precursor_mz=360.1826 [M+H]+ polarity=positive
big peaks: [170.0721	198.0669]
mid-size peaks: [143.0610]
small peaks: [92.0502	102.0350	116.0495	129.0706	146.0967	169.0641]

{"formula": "C21H21N5O", "precursor_ion": "C21H22N5O+", "fragments": "198.0669 C11H8N3O+, 170.0721 C10H8N3+, 143.0610 C9H7N2+", "groups": "amide; primary amine; aniline nitrogen; benzene ring; pyrrolidine", "name": "N-{3-[(3S,4R)-3-amino-4-phenylpyrrolidine-1-carbonyl]phenyl}pyrazin-2-amine", "smiles": "NC1CN(C(=O)c2cccc(Nc3cnccn3)c2)CC1c1ccccc1", "instrument": "Bruker timsTOF Pro 2", "collision_energy": "40 eV", "ccs": "189.6"}
